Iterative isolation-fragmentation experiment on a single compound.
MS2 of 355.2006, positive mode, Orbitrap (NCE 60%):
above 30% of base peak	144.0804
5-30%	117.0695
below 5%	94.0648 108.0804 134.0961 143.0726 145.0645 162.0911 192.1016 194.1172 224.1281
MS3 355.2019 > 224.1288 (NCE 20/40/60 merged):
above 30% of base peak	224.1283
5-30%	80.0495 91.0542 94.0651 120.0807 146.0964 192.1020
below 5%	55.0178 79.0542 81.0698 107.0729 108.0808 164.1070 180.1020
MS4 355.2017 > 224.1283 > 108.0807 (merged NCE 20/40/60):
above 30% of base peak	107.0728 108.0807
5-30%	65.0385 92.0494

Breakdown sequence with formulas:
C21H27N2O3+ -(C9H9N)-> C12H18NO3+ -(C5H8O3)-> C7H10N+
ADDUCT: [M+H]+
FORMULA: C21H26N2O3
CLASS: Yohimbine alkaloids
SMILES: COC(=O)C1C(O)CCC2CN3CCc4c([nH]c5ccccc45)C3CC21
